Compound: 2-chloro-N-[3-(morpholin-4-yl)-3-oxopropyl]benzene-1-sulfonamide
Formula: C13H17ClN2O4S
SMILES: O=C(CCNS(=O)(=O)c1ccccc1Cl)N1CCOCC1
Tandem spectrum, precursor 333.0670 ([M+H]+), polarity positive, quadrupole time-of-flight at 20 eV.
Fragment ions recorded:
333.067, 100 [C13H18ClN2O4S+]
246.000, 5 [C9H9ClNO3S+]
203.989, 66 [C7H7ClNO2S+]
174.963, 4 [C6H4ClO2S+]
158.967, 4 [C6H4ClOS+]
142.087, 20 [C7H12NO2+]
88.076, 88 [C4H10NO+]
Ion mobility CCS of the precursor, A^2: 170.0
